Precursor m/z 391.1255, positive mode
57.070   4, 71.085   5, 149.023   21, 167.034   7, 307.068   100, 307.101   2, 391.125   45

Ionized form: [M+H]+. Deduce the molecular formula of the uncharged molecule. C18H22N4O2S2. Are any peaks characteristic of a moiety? 57.070 = butyl cation. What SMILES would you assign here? CC(C)CC(=O)Nc1nc2cc3sc(NC(=O)CC(C)C)nc3cc2s1. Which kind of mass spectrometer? Orbitrap ID-X. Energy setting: NCE 20.
